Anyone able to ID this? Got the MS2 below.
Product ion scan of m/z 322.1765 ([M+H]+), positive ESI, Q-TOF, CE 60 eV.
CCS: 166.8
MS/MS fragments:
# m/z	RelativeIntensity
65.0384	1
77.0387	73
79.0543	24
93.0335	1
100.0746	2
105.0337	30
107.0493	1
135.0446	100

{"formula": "C16H23N3O4", "smiles": "CN1CCOC(CN(CC(N)=O)Cc2cccc3c2OCO3)C1"}
